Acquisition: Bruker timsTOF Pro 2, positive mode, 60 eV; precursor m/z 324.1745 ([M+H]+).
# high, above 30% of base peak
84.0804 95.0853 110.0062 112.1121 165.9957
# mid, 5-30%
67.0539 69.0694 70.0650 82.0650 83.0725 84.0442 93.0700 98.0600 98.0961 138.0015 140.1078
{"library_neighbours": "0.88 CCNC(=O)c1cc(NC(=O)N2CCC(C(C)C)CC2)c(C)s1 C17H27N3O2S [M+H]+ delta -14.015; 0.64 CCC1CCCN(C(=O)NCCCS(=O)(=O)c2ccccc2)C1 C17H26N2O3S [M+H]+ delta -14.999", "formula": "C16H25N3O2S", "precursor_ion": "C16H26N3O2S+", "groups": "amide; urea; thiophene; long alkyl chain", "smiles": "CCNC(=O)c1cc(NC(=O)N2CCCCCCC2)c(C)s1"}
